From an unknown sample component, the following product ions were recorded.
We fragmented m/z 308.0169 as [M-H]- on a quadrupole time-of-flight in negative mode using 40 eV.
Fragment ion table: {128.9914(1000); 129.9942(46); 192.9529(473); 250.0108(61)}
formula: C11H13ClFNO4S
groups: carboxylic acid, sulfonamide, benzene ring, aryl fluoride, aryl chloride
smiles: c1(Cl)cc(S(=O)(=O)N(CCC)CC(=O)O)ccc1F
